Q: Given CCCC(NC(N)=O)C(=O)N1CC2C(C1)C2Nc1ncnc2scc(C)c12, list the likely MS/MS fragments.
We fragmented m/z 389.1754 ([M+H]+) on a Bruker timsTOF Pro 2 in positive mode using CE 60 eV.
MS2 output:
m/z (Th),I(rel),ion
72.082,0.276,C4H10N+
82.066,0.455,C5H8N+
149.018,0.841,C7H5N2S+
151.033,0.346,C7H7N2S+
166.044,0.746,C7H8N3S+
178.044,0.576,C8H8N3S+
191.064,0.440,
201.049,0.843,C11H9N2S+
202.048,0.343,
203.055,0.397,
218.075,1.000,C11H12N3S+
230.075,0.737,C12H12N3S+
